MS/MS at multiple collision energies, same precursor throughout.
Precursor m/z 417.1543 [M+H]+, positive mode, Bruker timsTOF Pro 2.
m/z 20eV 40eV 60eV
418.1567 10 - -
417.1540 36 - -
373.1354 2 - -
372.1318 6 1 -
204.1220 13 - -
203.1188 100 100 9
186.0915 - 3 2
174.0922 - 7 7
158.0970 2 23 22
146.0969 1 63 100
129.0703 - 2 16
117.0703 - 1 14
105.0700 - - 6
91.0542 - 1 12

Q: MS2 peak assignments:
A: 146.0969 C10H12N+, 129.0703 C10H9+, 117.0703 C9H9+, 91.0542 C7H7+
Q: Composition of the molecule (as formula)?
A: C21H19F3N4O2
Q: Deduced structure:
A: NC(=O)C1(c2ccccc2)CCN(Cc2nc(-c3ccc(C(F)(F)F)cc3)no2)C1
